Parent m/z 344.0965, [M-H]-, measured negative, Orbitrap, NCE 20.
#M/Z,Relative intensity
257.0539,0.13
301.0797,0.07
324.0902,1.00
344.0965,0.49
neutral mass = 345.1037
neutral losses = FH (hydrogen fluoride) to 324.0902
formula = C16H13F2N5O2
rdbe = 12
smiles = COC(=O)c1cnn(-c2cc(Nc3c(F)cccc3F)ncn2)c1C
name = methyl 1-[6-(2,6-difluoroanilino)-4-pyrimidinyl]-5-methyl-1H-pyrazole-4-carboxylate
